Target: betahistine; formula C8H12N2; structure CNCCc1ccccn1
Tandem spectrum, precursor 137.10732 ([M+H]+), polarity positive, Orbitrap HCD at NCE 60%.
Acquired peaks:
<5% at m/z 42.03387 [C2H4N+] / 67.05419 / 78.03383 [C5H4N+] / 93.05740 [C6H7N+].
5-30% at m/z 53.03858 / 86.00355 / 106.06525 [C7H8N+].
>30% at m/z 44.04948 [C2H6N+] / 94.06514 [C6H8N+].
